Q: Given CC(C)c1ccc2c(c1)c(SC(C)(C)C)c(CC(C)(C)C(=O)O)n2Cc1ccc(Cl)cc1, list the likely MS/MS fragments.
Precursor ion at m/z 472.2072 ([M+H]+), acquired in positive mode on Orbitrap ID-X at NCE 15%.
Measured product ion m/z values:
strong (>30%): 416.144
medium (5-30%): 291.129 290.121 472.206 398.135 347.191 57.070 374.097 125.015 328.091
weak (<5%): 383.164
